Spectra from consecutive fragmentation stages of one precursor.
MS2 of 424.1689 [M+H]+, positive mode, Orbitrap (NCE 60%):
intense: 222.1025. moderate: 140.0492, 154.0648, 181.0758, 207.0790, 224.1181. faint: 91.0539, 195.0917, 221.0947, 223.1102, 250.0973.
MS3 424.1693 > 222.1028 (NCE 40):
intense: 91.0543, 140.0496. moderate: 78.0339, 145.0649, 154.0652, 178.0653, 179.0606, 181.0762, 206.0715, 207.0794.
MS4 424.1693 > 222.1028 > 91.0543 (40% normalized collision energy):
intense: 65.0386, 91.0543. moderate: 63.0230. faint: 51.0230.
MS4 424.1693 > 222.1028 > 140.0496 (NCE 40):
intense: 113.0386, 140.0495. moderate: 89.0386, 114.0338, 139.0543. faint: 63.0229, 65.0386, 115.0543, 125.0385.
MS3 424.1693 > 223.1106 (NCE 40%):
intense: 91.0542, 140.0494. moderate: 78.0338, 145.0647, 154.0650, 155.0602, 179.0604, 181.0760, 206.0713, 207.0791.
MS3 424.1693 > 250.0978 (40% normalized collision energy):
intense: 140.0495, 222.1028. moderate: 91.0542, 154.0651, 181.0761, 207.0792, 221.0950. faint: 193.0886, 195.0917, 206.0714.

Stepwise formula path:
C21H20F2N7O+ -(C7H8F2N4O)-> C14H12N3+
C21H20F2N7O+ -(C6H8F2N4)-> C15H12N3O+
Q: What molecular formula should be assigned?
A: C21H19F2N7O
Q: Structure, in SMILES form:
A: Cc1nn(C)c2nc(-c3ccccc3)cc(C(=O)N3CCn4c(nnc4C(F)F)C3)c12
